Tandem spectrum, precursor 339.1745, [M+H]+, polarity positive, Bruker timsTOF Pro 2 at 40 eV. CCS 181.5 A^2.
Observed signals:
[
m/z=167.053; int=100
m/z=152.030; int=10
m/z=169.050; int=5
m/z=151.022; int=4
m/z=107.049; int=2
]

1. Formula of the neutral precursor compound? C17H26N2O3S
2. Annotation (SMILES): COc1cc(CN(C)C(=O)NCCC2CCCO2)ccc1SC
